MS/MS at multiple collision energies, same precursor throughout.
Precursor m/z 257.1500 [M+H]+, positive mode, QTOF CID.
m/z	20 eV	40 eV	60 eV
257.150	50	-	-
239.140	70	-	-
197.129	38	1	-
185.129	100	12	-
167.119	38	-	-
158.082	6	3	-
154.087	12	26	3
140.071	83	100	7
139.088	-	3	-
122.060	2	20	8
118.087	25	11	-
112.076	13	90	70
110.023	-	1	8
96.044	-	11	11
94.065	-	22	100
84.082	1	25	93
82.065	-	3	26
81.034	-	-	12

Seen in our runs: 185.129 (C9H17N2O2+) tops the low-energy scan, 94.065 (C6H8N+) tops the high-energy scan.
Which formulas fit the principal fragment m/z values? 239.140 C12H19N2O3+, 197.129 C10H17N2O2+, 185.129 C9H17N2O2+, 167.119 C9H15N2O+, 154.087 C8H12NO2+, 140.071 C7H10NO2+, 122.060 C7H8NO+, 118.087 C5H12NO2+. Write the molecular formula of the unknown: C12H20N2O4. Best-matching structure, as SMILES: CCN(CCC(=O)O)C(=O)C1CCN(C)C(=O)C1.
